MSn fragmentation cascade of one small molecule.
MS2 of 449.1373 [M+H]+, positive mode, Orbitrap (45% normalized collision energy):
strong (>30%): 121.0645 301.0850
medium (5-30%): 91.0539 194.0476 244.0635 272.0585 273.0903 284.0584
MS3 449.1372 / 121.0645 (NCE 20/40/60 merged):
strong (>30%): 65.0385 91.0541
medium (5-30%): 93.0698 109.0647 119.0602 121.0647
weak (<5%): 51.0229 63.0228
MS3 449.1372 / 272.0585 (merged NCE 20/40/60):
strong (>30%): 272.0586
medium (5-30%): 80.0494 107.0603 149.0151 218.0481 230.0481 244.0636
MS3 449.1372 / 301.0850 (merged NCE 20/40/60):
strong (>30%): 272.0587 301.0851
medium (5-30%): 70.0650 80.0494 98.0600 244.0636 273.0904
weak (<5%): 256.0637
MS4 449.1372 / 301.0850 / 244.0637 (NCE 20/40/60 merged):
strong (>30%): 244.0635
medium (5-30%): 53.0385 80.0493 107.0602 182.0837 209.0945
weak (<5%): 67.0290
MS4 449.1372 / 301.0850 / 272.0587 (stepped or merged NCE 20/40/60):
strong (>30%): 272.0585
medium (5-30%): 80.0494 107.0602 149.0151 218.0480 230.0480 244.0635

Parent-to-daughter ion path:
C24H22ClN4O3+, minus C16H13ClN4O2 gives C8H9O+
C24H22ClN4O3+, minus C10H11NO2 gives C14H11ClN3O+
C24H22ClN4O3+, minus C9H8O2 gives C15H14ClN4O+, minus C2H3NO gives C13H11ClN3+
C24H22ClN4O3+, minus C9H8O2 gives C15H14ClN4O+, minus CH3N gives C14H11ClN3O+
FORMULA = C24H21ClN4O3
SMILES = COc1ccccc1CC(=O)N1CCc2c(nc3cc(-c4ccccc4Cl)[nH]n3c2=O)C1
